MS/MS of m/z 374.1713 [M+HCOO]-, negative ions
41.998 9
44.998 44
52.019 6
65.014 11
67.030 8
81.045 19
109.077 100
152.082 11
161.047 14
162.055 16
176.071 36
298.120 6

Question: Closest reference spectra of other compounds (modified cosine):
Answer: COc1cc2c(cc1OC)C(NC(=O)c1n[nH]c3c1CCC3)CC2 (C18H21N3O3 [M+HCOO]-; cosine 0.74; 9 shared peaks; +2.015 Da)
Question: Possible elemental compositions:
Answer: C13H23F4N3O2 (+1.4 ppm), C18H23N3O3 (-2.6 ppm), C11H23N9OS (-4.6 ppm); 18 CHNOPSFCl formulas within 5 ppm
Question: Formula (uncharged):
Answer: C18H23N3O3
Question: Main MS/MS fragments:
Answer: 176.071 C10H10NO2-; 162.055 C9H8NO2-; 161.047 C9H7NO2-; 152.082 C7H10N3O-; 109.077 C6H9N2-; 67.030 C3H3N2-; 65.014 C3HN2-; 41.998 CNO-
Question: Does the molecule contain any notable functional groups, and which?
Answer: amide; methoxy; benzene ring; pyrazole
Question: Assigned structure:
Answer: COc1cc2c(cc1OC)C(NC(=O)c1cc(C(C)C)[nH]n1)CC2
Question: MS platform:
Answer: Orbitrap ID-X
Question: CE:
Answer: 60% (normalized)
